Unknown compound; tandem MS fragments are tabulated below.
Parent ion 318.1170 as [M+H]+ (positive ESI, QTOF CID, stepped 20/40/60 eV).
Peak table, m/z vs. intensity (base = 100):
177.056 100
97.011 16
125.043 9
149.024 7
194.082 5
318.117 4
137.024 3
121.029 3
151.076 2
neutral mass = 317.1086
precursor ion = C17H20NO3S+
formula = C17H19NO3S
groups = amide; benzene ring; thiophene
name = N-[1-(thiophen-3-yl)propan-2-yl]-3,4-dihydro-2H-1,5-benzodioxepine-7-carboxamide
smiles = CC(Cc1ccsc1)NC(=O)c1ccc2c(c1)OCCCO2
